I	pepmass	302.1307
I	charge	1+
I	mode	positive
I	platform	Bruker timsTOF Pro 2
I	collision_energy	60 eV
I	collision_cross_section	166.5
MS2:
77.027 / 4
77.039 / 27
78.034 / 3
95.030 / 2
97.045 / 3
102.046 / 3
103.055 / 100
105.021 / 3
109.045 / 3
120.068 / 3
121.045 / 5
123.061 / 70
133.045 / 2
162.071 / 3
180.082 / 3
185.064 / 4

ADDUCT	[M+H]+
FORMULA	C16H16FN3O2
NAME	N5-[2-(4-fluorophenyl)ethyl]-N5-methylpyridine-2,5-dicarboxamide
SMILES	CN(CCc1ccc(F)cc1)C(=O)c1ccc(C(N)=O)nc1
